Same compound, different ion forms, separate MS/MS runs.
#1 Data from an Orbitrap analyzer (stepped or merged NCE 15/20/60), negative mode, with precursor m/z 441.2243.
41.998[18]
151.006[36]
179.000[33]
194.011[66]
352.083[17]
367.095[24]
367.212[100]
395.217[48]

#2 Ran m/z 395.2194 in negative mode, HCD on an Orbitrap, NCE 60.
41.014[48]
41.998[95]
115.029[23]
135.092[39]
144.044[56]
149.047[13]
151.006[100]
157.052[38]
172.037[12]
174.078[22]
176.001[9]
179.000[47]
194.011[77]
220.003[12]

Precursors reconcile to 396.2261 from 441.2243 as [M+HCOO]-, 396.2267 from 395.2194 as [M-H]-.
formula	C21H28N6O2
fragments	from the [M+HCOO]- precursor, 395.217 C21H27N6O2-; 41.998 CNO-
smiles	COc1ccc2[nH]cc(CCNC(=O)CC3(Cn4cnnn4)CCCCC3)c2c1
